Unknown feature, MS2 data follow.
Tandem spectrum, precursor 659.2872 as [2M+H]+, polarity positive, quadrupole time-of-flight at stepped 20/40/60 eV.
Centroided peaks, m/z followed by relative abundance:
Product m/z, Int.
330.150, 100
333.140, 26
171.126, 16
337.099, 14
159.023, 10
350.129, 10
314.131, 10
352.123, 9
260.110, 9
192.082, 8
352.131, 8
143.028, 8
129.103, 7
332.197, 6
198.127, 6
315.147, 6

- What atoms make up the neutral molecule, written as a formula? C14H23N3O4S
- Compound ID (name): 9-[(1,5-dimethyl-1H-pyrazol-4-yl)sulfonyl]-7,7-dimethyl-2,6-dioxa-9-azaspiro[4.5]decane
- Can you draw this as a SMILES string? Cc1c(S(=O)(=O)N2CC(C)(C)OC3(CCOC3)C2)cnn1C
